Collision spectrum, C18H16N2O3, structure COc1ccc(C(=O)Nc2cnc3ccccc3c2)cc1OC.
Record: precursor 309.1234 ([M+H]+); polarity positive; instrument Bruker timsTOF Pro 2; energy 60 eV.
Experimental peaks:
66.046:16 77.039:100[C6H5+] 79.054:26[C6H7+] 93.033:21[C6H5O+] 94.041:42[C6H6O+] 107.013:16 109.065:16[C7H9O+] 116.050:33[C8H6N+] 117.057:98 121.029:60[C7H5O2+] 122.036:56[C7H6O2+] 128.050:25[C9H6N+] 137.060:35[C8H9O2+] 144.068:45[C9H8N2+] 145.076:72[C9H9N2+] 146.061:52[C9H8NO+] 149.024:62[C8H5O3+] 165.055:32[C9H9O3+] 171.056:87[C10H7N2O+] 293.091:29[C17H13N2O3+]
